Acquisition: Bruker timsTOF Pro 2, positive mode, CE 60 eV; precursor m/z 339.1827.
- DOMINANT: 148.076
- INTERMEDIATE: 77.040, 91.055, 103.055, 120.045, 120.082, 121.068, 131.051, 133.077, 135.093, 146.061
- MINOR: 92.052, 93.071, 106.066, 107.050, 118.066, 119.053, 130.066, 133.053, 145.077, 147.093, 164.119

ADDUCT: [M+H]+
NEUTRAL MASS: 338.1743
PRECURSOR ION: C19H23N4O2+
FRAGMENTS: 148.076 C9H10NO+; 135.093 C8H11N2+; 133.077 C8H9N2+; 131.051 C9H7O+; 120.045 C7H6NO+; 103.055 C8H7+; 91.055 C7H7+; 77.040 C6H5+
FORMULA: C19H22N4O2
RDBE: 11
GROUPS: amide; secondary amine; aniline nitrogen; benzene ring; pyridine
SMILES: CN1CCN(C(=O)C2NCCOc3ccccc32)Cc2cccnc21
